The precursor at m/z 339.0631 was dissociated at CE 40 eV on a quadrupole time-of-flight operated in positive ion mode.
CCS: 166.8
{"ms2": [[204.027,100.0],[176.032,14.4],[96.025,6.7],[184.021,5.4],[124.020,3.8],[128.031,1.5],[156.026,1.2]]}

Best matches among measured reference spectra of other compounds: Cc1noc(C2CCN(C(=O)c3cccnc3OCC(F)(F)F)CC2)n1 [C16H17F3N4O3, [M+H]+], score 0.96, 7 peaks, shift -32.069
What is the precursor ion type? [M+H]+
Predicted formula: C12H13F3N2O4S
Calc. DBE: 6
Proposed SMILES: O=C(NC1CCS(=O)(=O)C1)c1cccnc1OCC(F)(F)F
Can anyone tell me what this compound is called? N-(1,1-dioxo-1lambda6-thiolan-3-yl)-2-(2,2,2-trifluoroethoxy)pyridine-3-carboxamide
